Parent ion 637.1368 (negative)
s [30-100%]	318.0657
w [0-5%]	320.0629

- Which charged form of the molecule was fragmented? [2M-H]-
- Neutral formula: C15H14ClN3O3
- Interpreted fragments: 318.0657 C15H13ClN3O3-
- MS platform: Bruker timsTOF Pro 2
- CE: 20 eV
- CCS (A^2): 253.4
